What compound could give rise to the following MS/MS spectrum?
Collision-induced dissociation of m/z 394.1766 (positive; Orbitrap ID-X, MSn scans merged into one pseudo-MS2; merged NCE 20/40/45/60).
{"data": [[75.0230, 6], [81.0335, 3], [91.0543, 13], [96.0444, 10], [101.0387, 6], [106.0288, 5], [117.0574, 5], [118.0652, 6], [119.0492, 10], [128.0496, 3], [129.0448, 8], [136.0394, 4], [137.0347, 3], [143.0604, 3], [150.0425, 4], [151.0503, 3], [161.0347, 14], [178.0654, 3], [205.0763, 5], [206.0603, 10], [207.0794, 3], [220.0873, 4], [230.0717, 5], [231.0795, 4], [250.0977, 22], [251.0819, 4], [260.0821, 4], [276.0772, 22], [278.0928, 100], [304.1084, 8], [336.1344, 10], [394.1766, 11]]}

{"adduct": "[M+H]+", "precursor_ion": "C22H24N3O4+", "formula": "C22H23N3O4", "rdbe": "13", "class": "Benzodiazines", "smiles": "O(C)CCOc1cc2ncnc(Nc3cccc(C#C)c3)c2cc1OCCOC", "name": "Erlotinib"}
